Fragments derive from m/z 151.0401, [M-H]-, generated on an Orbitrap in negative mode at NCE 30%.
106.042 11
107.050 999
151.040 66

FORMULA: C8H8O3
CLASS: Benzoic acids and derivatives
NP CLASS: Shikimates and Phenylpropanoids / Phenolic acids (C6-C1)
GROUPS: carboxylic acid; phenol; benzene ring
SMILES: Cc1cccc(C(=O)O)c1O
NAME: 3-Methylsalicylic acid
REPORTED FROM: Zanthoxylum zanthoxyloides, Zanthoxylum gilletii
